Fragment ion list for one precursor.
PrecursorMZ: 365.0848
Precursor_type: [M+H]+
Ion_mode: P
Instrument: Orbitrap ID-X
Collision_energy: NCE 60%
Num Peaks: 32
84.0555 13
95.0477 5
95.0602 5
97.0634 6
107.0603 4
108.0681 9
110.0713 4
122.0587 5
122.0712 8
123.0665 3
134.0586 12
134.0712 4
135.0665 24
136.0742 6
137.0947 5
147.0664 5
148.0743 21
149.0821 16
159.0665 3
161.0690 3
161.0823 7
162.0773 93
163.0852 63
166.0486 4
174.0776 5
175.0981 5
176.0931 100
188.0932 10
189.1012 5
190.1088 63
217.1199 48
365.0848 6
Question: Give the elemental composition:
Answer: C14H16N6O2S2
Question: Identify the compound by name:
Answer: 1-{3-METHYL-[1,2,4]TRIAZOLO[4,3-B]PYRIDAZIN-7-YL}-4-(THIOPHENE-2-SULFONYL)PIPERAZINE
Question: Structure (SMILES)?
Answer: Cc1nnc2cc(N3CCN(S(=O)(=O)c4cccs4)CC3)cnn12
